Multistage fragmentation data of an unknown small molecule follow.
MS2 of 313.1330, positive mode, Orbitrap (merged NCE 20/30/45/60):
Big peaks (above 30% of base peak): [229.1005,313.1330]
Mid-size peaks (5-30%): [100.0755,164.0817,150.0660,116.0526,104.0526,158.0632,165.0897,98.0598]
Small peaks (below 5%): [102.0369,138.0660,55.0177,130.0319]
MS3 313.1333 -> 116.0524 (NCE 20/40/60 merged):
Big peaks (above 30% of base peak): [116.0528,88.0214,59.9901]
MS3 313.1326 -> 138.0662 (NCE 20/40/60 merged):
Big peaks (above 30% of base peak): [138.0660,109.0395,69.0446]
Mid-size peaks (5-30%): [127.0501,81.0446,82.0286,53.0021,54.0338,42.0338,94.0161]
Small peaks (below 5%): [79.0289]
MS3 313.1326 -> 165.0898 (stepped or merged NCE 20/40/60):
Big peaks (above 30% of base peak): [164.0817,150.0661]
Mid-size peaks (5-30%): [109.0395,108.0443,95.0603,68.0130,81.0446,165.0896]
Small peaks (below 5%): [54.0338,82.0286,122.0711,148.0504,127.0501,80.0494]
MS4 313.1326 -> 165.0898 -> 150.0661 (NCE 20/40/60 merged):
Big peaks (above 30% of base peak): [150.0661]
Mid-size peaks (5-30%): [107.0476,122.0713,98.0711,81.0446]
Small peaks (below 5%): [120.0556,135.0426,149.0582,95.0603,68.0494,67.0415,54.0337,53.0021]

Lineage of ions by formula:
C13H21N4O3S+ -(C8H11N3O3)-> C5H10NS+
C13H21N4O3S+ -(C7H13NO2S)-> C6H8N3O+
C13H21N4O3S+ -(C5H10NO2S)-> C8H11N3O+ -(CH3)-> C7H8N3O+
Adduct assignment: [M+H]+
Which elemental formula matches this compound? C13H20N4O3S
Molecular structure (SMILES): Cc1nnc(CN2CCOC(C(=O)N3CCSCC3)C2)o1
